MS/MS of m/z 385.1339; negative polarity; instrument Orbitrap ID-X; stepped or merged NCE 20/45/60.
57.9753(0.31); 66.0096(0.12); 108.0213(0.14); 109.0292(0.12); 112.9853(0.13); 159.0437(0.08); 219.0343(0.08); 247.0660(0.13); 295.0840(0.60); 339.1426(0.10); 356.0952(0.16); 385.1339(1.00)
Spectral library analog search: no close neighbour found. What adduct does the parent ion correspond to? [M-H]-. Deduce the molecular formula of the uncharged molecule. C19H22N4O3S. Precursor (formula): C19H21N4O3S-. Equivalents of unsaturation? 11. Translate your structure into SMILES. CCOc1cc(C2C3=C(CCCC3=O)Nc3nc(SCC)nn32)ccc1O. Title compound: 9-(3-ethoxy-4-hydroxyphenyl)-2-(ethylsulfanyl)-5,6,7,9-tetrahydro[1,2,4]triazolo[5,1-b]quinazolin-8(4H)-one.
